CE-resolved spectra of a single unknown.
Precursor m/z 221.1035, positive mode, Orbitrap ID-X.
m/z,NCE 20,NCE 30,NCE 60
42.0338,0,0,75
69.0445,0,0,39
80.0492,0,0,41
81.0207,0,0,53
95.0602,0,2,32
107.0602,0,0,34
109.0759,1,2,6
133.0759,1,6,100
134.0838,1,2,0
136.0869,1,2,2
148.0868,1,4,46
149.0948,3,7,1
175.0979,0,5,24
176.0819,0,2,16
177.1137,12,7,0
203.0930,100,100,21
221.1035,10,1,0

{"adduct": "[M+H]+", "formula": "C10H12N4O2", "smiles": "c1(C(=O)O)c(C)nn(C)c1-n1cc(C)cn1"}
